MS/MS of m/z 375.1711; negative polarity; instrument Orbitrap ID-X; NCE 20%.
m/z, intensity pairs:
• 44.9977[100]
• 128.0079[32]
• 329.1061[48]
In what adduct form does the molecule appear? [M+Cl]-. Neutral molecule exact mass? 340.2012. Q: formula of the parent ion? C18H24ClN6O-. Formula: C18H24N6O. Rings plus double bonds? 10. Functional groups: urea; benzene ring; piperazine. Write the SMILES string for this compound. c1c(N2CCN(C(=O)Nc3cccc(C)c3)CC2)cnnc1N(C)C.
